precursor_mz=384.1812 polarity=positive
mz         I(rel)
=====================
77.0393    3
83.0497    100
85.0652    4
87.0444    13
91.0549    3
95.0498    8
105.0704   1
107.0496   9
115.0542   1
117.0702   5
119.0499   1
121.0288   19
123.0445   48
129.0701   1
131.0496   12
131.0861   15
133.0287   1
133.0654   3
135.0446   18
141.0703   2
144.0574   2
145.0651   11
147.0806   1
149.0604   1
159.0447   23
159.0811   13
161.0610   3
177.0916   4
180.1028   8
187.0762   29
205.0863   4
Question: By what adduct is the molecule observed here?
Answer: [M+H]+
Question: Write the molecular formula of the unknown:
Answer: C22H25NO5
Question: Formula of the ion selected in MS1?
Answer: C22H26NO5+
Question: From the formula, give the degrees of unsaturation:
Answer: 11
Question: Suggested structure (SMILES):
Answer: CN(CC1COc2ccccc2O1)C(=O)c1ccccc1OCC1CCCO1
Question: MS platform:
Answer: Bruker timsTOF Pro 2
Question: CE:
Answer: 40 eV
Question: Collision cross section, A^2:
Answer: 184.5
